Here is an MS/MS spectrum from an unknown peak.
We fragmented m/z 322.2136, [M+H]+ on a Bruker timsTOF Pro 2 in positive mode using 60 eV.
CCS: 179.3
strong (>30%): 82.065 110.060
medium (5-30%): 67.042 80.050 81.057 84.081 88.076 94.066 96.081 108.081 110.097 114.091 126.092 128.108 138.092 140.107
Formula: C17H27N3O3
Smiles: C1CN(C(=O)Cc2c(CC)noc2CC)CC2C1OCCN2C
